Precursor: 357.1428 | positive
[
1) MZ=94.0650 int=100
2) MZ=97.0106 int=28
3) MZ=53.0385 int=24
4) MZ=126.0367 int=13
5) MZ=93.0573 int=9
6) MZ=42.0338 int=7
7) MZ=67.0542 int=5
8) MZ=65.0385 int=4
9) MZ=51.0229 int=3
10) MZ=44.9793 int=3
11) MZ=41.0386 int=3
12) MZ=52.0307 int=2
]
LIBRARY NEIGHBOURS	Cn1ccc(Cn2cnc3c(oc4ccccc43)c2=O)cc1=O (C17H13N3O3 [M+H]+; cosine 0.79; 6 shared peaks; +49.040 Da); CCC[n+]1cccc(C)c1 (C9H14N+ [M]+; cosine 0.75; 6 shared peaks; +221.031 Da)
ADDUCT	[M+H]+
NEUTRAL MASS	356.1359
FORMULA	C20H21FN2OS
FRAGMENTS	126.0367 C6H8NS+; 97.0106 C5H5S+; 94.0650 C6H8N+; 93.0573 C6H7N+; 65.0385 C5H5+
SMILES	Cn1cccc1CN(Cc1cccs1)C(=O)CCc1ccccc1F
INSTRUMENT	Orbitrap ID-X, MSn scans merged into one pseudo-MS2
COLLISION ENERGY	stepped or merged NCE 15/20/40/60
